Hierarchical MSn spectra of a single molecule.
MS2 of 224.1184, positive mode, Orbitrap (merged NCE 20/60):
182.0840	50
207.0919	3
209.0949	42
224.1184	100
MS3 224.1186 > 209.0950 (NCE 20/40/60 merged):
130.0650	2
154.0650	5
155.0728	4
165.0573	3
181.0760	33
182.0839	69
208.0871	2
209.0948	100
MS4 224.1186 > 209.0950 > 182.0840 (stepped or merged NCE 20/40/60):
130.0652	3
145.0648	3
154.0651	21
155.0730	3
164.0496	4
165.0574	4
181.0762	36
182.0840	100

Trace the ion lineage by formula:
C14H14N3+ -(CH3)-> C13H11N3+ -(CHN)-> C12H10N2+
Precursor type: [M]+
Give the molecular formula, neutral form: C14H14N3+
What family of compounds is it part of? Organoheterocyclic compounds > Quinolines and derivatives > Benzoquinolines
Translate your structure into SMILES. Nc1ccc2cc3ccc(N)cc3[n+](C)c2c1
Known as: 3,6-Diamino-10-methylacridinium
